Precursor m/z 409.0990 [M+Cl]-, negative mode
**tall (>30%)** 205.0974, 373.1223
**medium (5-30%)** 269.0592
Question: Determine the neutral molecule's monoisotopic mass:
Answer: 374.1300
Question: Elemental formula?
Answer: C19H22N2O4S
Question: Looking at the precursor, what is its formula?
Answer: C19H22ClN2O4S-
Question: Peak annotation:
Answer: 373.1223 C19H21N2O4S-, 205.0974 C11H13N2O2-
Question: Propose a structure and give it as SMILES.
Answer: COc1ccc(NS(=O)(=O)CCc2ccccc2)cc1N1CCCC1=O
Question: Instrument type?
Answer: Orbitrap ID-X
Question: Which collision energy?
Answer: 20% (normalized)
